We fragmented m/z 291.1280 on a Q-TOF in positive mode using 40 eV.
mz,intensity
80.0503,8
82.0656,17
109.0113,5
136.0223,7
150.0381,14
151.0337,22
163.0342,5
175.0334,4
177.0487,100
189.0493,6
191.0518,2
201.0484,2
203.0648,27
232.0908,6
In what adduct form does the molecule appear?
[M+H]+
Exact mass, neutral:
290.1201
Ion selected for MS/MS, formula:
C14H19N4OS+
Annotate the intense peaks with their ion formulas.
203.0648 C11H11N2S+, 177.0487 C9H9N2S+, 151.0337 C7H7N2S+
m/z 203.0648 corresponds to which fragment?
C11H11N2S+
Which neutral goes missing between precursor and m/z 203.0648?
C3H8N2O
Elemental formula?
C14H18N4OS
Determine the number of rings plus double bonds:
8
Identify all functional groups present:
amide, tertiary amine, aniline nitrogen, benzene ring, piperazine, thiazole
Proposed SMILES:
CNC(=O)CN1CCN(c2nc3ccccc3s2)CC1
